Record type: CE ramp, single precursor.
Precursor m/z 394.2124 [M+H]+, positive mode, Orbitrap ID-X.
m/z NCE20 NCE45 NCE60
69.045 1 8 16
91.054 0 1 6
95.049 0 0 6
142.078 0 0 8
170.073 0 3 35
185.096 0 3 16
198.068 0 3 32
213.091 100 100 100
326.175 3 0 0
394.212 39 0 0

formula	C23H27N3O3
smiles	COc1ccccc1Oc1ccc(CNC2CC(Cn3ccnc3)CC2O)cc1
